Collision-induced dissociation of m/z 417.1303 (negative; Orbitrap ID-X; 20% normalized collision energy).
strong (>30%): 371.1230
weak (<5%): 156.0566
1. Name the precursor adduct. [M+HCOO]-
2. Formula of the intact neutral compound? C15H16F4N6O
3. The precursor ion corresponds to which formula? C16H17F4N6O3-
4. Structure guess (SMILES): c1(C(F)(F)F)cc(N2CC(CN(C)c3nc(C)c(F)c(=O)[nH]3)C2)ncn1
